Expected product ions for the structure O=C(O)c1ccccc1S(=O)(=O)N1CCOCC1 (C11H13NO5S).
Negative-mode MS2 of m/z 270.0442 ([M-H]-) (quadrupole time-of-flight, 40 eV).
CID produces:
MZ:63.9648, ab:0.20
MZ:77.0394, ab:0.67
MZ:93.0343, ab:1.00
MZ:140.9992, ab:0.60
MZ:141.0027, ab:0.30
MZ:141.0050, ab:0.19
MZ:156.9951, ab:0.20
MZ:182.0286, ab:0.55
CCS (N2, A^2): 152.7
